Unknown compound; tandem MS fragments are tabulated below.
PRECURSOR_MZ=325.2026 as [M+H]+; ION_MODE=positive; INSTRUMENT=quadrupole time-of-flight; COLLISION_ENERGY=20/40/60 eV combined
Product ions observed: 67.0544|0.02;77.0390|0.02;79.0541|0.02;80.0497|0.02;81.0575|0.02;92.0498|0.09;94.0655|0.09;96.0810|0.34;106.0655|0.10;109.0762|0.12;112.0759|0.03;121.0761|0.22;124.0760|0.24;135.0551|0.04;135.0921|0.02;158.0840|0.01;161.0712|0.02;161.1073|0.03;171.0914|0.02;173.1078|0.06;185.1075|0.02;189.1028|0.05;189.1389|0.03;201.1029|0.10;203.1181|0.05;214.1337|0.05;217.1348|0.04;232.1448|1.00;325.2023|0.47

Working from [M+H]+: M = 325.2026 - 1.0073 = 324.1953 Da.
Considering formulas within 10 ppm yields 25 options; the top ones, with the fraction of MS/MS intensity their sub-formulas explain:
C19H24N4O +1.0 ppm, 100%
C16H25FN4O2 -2.6 ppm, 93%
C17H29N2O2P -4.1 ppm, 93%
Selected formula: C19H24N4O (error +1.0 ppm, RDBE 10).
Explained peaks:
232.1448 C13H18N3O+, loss of C6H7N
201.1029 C12H13N2O+, loss of C7H12N2
124.0760 C7H10NO+, loss of C12H15N3
121.0761 C7H9N2+, loss of C12H16N2O
109.0762 C6H9N2+, loss of C13H16N2O
106.0655 C7H8N+, loss of C12H17N3O
96.0810 C6H10N+, loss of C13H15N3O
94.0655 C6H8N+, loss of C13H17N3O
92.0498 C6H6N+, loss of C13H19N3O
The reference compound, c1cc(C)cnc1NC(=O)C1CCN(CCc2ccncc2)CC1, has the formula C19H24N4O.
